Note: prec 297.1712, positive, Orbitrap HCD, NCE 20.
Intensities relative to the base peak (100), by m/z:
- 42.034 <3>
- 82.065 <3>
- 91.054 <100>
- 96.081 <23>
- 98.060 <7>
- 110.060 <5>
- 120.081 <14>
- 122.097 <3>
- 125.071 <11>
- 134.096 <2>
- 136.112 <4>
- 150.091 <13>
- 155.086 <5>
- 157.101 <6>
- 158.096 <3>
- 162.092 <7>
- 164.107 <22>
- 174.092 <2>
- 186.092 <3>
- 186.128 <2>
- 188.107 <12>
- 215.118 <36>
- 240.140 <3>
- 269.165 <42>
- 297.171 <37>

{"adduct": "[M+H-H2O]+", "neutral_mass": "314.1743", "precursor_ion": "C17H21N4O+", "fragments": "164.107 C10H14NO+; 150.091 C9H12NO+; 120.081 C8H10N+; 96.081 C6H10N+; 91.054 C7H7+", "diagnostic_ions": "91.054 = benzyl/tropylium", "formula": "C17H22N4O2", "rdbe": "9", "groups": "lactam; alcohol; benzene ring", "smiles": "CC(C)(O)c1cn(CC2CC(=O)N(Cc3ccccc3)C2)nn1"}
